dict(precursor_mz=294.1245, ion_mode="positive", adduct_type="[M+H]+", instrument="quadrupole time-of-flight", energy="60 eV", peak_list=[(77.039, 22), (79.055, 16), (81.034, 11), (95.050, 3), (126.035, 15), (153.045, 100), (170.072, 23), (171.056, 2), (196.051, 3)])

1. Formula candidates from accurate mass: C12H18F3N3S (-0.4 ppm), C17H15N3O2 (+2.7 ppm), C14H19ClF3N (+4.8 ppm); 27 CHNOPSFCl formulas within 10 ppm
2. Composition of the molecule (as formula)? C17H15N3O2
3. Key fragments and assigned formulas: 170.072 C10H8N3+, 153.045 C10H5N2+, 77.039 C6H5+
4. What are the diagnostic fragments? 77.039 = phenyl
5. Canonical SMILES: N#Cc1cc(NC(=O)C2CC3CCC2O3)nc2ccccc12
